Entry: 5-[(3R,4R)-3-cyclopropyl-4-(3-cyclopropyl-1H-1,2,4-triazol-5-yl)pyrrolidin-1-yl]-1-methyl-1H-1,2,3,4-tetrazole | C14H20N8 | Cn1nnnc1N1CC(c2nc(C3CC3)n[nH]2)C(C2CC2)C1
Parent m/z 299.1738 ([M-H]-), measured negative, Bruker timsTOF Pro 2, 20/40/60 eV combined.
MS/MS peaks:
low, below 5%: 172.0888 [C10H10N3-]; 107.0488 [C5H5N3-]; 186.0933; 121.0634 [C6H7N3-]; 244.1570; 116.0517 | mid, 5-30%: 215.1298 [C12H15N4-] | high, above 30% of base peak: 299.1737 [C14H19N8-]; 174.1035 [C10H12N3-]
Collision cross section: 186.3
